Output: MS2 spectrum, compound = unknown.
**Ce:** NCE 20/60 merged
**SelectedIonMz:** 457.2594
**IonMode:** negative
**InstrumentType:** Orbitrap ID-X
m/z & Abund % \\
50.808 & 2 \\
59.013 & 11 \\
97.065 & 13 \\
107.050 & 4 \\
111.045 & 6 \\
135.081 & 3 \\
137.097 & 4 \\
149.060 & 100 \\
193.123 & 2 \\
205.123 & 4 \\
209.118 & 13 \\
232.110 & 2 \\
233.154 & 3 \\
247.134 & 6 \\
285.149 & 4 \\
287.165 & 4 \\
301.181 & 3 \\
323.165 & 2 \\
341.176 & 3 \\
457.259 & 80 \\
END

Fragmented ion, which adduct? [M-H]-. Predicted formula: C27H38O6. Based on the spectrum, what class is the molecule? Lipids and lipid-like molecules > Prenol lipids. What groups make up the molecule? carboxylic acid, ketone, alcohol, steroid-type tetracycle. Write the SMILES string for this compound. CC(CCC(=O)O)C1CC(=O)C2(C)C3=C(C(=O)CC12C)C1(C)CCC(=O)C(C)(C)C1CC3O. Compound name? lucidenic acid A. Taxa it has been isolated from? Ganoderma lucidum.
